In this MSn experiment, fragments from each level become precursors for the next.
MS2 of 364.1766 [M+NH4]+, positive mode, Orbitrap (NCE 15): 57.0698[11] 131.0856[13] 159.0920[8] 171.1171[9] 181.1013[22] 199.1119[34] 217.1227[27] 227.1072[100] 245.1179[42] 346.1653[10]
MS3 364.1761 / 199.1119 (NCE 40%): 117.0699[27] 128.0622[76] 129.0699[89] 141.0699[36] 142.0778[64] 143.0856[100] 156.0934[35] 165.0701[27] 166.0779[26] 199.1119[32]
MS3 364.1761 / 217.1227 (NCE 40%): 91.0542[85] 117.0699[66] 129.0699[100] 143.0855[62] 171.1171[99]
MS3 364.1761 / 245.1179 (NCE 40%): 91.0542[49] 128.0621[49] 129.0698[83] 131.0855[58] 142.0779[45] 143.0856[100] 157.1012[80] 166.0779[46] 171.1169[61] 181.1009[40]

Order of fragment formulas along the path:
C19H26NO6+, minus C5H11NO5 gives C14H15O+
C19H26NO6+, minus C5H9NO4 gives C14H17O2+
C19H26NO6+, minus C4H9NO3 gives C15H17O3+
FORMULA	C19H22O6
NP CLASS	Terpenoids; Sesquiterpenoids
SMILES	C=C(CO)C(=O)OC1CC(=C)C2CC(O)C(=C)C2C2OC(=O)C(=C)C12
NAME	Cynaropicrin
REPORTED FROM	Centaurea solstitialis, Psephellus bellus and 52 more
